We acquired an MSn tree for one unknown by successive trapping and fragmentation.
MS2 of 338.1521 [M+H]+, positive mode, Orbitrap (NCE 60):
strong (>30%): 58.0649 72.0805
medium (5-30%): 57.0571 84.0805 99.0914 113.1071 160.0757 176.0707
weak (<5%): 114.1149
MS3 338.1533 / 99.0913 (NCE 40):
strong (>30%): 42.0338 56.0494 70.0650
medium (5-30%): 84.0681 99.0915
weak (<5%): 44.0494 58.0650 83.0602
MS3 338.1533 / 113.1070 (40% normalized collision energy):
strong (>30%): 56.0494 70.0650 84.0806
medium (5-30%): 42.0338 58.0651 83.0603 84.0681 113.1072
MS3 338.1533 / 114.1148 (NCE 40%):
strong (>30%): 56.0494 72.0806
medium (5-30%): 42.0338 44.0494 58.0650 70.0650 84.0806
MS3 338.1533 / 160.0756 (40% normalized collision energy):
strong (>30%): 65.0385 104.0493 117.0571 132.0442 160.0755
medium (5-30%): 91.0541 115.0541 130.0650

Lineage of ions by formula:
C16H24N3O3S+, minus C11H13NO3S gives C5H11N2+
C16H24N3O3S+, minus C10H11NO3S gives C6H13N2+
C16H24N3O3S+, minus C10H10NO3S gives C6H14N2+
C16H24N3O3S+, minus C6H14N2O2S gives C10H10NO+
Formula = C16H23N3O3S
Smiles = CCN1CCN(S(=O)(=O)c2ccc(N3CCCC3=O)cc2)CC1
